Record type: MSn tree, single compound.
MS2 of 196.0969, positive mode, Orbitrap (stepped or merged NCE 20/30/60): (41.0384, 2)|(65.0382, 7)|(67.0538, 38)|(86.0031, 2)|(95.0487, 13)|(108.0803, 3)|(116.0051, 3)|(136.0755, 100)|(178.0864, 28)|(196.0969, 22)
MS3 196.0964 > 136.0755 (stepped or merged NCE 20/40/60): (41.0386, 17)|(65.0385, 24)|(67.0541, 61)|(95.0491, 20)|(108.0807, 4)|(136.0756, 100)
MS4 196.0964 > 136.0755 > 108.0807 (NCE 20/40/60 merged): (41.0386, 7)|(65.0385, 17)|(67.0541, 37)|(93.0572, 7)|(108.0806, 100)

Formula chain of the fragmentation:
C10H14NO3+ -(C2H4O2)-> C8H10NO+ -(CO)-> C7H10N+
Adduct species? [M+H]+. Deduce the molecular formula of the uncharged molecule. C10H13NO3. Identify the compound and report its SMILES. Cc1nc2c(o1)CCCC2CC(=O)O.
